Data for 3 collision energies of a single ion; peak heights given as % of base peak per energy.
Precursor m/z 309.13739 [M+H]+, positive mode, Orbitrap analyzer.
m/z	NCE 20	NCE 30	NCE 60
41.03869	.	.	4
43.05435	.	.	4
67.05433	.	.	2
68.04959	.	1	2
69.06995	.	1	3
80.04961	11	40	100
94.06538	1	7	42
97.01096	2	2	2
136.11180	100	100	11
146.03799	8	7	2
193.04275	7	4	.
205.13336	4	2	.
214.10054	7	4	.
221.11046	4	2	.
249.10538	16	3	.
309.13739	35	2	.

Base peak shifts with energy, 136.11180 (C9H14N+) first, then 80.04961 (C5H6N+) at the top of the ramp.
Q: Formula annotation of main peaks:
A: 136.11180 C9H14N+, 94.06538 C6H8N+, 80.04961 C5H6N+
Q: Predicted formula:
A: C14H20N4O2S
Q: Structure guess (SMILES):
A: COCc1nnc(NC(=O)C(CC(C)C)n2cccc2)s1
